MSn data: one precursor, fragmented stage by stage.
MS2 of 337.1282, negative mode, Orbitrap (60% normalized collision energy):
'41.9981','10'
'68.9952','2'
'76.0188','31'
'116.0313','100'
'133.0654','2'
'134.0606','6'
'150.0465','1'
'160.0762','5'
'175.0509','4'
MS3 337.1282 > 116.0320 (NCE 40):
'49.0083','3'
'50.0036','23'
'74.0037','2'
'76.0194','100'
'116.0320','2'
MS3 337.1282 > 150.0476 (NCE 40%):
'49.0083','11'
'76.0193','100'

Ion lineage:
C16H16F3N4O- -(C9H11F2NO)-> C7H5FN3-
Q: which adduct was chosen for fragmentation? [M-H]-. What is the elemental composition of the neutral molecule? C16H17F3N4O. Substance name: 3-methyl-N-{[7-(trifluoromethyl)-5H,6H,7H,8H-[1,2,4]triazolo[4,3-a]pyridin-3-yl]methyl}benzamide. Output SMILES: Cc1cccc(C(=O)NCc2nnc3n2CCC(C(F)(F)F)C3)c1.
